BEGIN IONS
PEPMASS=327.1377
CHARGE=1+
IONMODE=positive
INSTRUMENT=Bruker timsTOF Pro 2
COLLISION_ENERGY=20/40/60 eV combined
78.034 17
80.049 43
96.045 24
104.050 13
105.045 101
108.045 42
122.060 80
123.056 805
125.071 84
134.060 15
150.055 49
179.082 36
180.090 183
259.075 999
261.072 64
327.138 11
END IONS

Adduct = [M+H]+
Precursor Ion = C15H23N2O4S+
Formula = C15H22N2O4S
Name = N-{[2-(cyclopentyloxy)pyridin-4-yl]methyl}-2-methanesulfonylpropanamide
Smiles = CC(C(=O)NCc1ccnc(OC2CCCC2)c1)S(C)(=O)=O
